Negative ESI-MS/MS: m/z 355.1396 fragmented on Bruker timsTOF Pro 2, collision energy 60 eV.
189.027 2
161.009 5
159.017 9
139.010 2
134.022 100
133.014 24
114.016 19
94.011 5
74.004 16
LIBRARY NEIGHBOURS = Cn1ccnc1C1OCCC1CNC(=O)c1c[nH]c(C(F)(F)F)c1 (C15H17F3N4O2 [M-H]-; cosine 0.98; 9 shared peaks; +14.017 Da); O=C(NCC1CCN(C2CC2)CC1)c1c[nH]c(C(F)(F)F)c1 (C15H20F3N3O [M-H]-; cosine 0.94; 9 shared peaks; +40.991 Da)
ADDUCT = [M-H]-
FORMULA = C16H19F3N4O2
PRECURSOR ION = C16H18F3N4O2-
SMILES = CCn1ccnc1C1OCCC1CNC(=O)c1c[nH]c(C(F)(F)F)c1
NAME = N-{[(2R,3S)-2-(1-ethyl-1H-imidazol-2-yl)oxolan-3-yl]methyl}-5-(trifluoromethyl)-1H-pyrrole-3-carboxamide
